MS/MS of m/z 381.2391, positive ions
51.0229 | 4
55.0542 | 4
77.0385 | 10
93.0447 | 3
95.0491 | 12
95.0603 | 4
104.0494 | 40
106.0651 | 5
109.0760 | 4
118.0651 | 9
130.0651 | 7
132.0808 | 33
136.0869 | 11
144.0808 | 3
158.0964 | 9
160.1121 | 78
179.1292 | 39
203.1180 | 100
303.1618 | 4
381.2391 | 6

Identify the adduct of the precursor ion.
[M+H]+
Calc. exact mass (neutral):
380.2325
Possible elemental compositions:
C13H32N8O3S (0.0 ppm), C26H30F2 (+0.7 ppm), C21H28N6O (-1.7 ppm), C15H33ClN6O3 (+4.1 ppm); 20 CHNOPSFCl formulas within 5 ppm
Candidate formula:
C21H28N6O
Identify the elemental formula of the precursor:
C21H29N6O+
What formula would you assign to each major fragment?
203.1180 C12H15N2O+; 179.1292 C9H15N4+; 160.1121 C11H14N+; 136.0869 C7H10N3+; 132.0808 C9H10N+; 104.0494 C7H6N+; 95.0491 C6H7O+; 77.0385 C6H5+
Which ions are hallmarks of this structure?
77.0385 = phenyl
What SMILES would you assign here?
Cc1nccc(N2CCN(C(=O)NC3CCCN(c4ccccc4)C3)CC2)n1
Instrument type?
Orbitrap ID-X, MSn scans merged into one pseudo-MS2
Collision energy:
NCE 20/30/40/60 merged
